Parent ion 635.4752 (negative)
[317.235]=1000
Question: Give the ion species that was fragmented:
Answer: [2M-H]-
Question: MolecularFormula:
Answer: C18H30N4O
Question: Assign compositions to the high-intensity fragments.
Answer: 317.235 C18H29N4O-
Question: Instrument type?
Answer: Bruker timsTOF Pro 2
Question: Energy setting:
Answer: 20 eV
Question: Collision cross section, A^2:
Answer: 256.7
